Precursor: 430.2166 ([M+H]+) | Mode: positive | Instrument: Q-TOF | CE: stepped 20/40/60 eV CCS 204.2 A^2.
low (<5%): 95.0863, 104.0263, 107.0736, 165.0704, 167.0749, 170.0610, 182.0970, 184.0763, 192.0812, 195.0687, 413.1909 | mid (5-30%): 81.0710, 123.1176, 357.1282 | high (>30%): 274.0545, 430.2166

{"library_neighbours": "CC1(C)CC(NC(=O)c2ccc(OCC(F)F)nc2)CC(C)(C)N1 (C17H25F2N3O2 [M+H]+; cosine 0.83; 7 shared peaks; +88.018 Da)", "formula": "C23H31N3O3S", "precursor_ion": "C23H32N3O3S+", "fragments": "413.1909 C23H29N2O3S+; 357.1282 C19H21N2O3S+; 274.0545 C14H12NO3S+; 123.1176 C9H15+; 107.0736 C7H9N+; 81.0710 C6H9+", "rdbe": "10", "smiles": "Cc1cccc(NS(=O)(=O)c2cccc(C(=O)NC3CC(C)(C)NC(C)(C)C3)c2)c1", "name": "3-[(3-methylphenyl)sulfamoyl]-N-(2,2,6,6-tetramethylpiperidin-4-yl)benzamide"}
